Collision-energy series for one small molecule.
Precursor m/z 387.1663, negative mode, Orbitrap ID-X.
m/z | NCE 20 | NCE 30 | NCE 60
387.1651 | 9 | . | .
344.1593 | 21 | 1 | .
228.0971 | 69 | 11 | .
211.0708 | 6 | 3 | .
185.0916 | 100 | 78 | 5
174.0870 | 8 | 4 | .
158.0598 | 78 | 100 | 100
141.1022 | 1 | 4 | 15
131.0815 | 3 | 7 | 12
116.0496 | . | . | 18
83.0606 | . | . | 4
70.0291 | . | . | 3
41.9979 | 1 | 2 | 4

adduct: [M-H]-
fragments: 344.1593 C18H22N3O4-; 228.0971 C9H14N3O4-; 185.0916 C8H13N2O3-; 141.1022 C7H13N2O-; 131.0815 C5H11N2O2-; 116.0496 C8H6N-
formula: C19H24N4O5
smiles: CC(=O)c1cn(CCC(=O)NC(CCCNC(N)=O)C(=O)O)c2ccccc12
